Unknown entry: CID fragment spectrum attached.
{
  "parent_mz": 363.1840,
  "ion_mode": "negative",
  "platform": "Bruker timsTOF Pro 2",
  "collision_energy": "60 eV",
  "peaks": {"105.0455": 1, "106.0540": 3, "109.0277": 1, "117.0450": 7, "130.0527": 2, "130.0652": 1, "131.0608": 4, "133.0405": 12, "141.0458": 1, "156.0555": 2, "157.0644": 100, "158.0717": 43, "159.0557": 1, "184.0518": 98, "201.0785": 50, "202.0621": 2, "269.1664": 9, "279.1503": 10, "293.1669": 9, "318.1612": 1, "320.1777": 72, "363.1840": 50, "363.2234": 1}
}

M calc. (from [M-H]-): 363.1840 + 1.0073 = 364.1913 Da
45 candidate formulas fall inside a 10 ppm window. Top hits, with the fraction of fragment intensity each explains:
C18H25FN4O3 +0.6 ppm, 98%
C14H29F4N2O2P +2.7 ppm, 91%
C21H24N4O2 +3.7 ppm, 100%
C18H28N4O2S -5.5 ppm, 98%
C14H21FN10O +7.9 ppm, 100%
Parsimony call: C21H24N4O2 (+3.7 ppm, RDBE 12) beats C14H21FN10O, which covers the fragments equally but needs more heteroatom kinds.
Fragment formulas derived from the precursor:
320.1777 C20H22N3O-, loss of isocyanic acid (CHNO)
201.0785 C10H9N4O-, loss of C11H14O
184.0518 C10H6N3O-, loss of C11H17NO
158.0717 C9H8N3-, loss of C12H15NO2
Cleaved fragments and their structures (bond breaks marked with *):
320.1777 *c1ccn(-c2ccc(NC(=O)C3C4CC5CC(C4)CC3C5)cc2)n1
201.0785 *Nc1ccc(-n2ccc(C(N)=O)n2)cc1
184.0518 *c1ccc(-n2ccc(C(N)=O)n2)cc1
158.0717 *Nc1ccc(-n2ccc(*)n2)cc1
Result: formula C21H24N4O2, SMILES c1cc(NC(=O)C2C3CC4CC(C3)CC2C4)ccc1-n1ccc(C(N)=O)n1
